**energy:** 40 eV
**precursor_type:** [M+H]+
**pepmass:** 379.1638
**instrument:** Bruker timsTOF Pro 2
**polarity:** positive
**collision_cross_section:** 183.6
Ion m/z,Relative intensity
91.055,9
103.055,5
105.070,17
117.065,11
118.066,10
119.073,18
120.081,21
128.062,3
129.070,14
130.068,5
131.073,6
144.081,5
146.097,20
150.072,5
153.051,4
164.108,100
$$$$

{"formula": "C20H21F3N2O2", "groups": "urea, benzene ring, morpholine, trifluoromethyl", "smiles": "O=C(NCCc1ccccc1C(F)(F)F)N1CCOC(c2ccccc2)C1"}
